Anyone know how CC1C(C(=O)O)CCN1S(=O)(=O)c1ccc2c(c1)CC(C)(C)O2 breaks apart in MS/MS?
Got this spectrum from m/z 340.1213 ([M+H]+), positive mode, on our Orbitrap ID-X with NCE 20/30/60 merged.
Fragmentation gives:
55.0177 [5] C3H3O+ / 69.0333 [9] C4H5O+ / 79.0541 [4] C6H7+ / 82.0650 [4] C5H8N+ / 91.0540 [39] C7H7+ / 107.0490 [6] C7H7O+ / 112.0756 [55] C6H10NO+ / 117.0697 [13] C9H9+ / 119.0854 [22] C9H11+ / 121.0646 [6] / 128.0705 [8] C6H10NO2+ / 132.0569 [6] C9H8O+ / 147.0804 [6] C10H11O+ / 163.0754 [21] / 165.0911 [4] / 211.0425 [100] C10H11O3S+ / 242.1540 [12] / 322.1107 [9] C16H20NO4S+ / 340.1211 [15] C16H22NO5S+
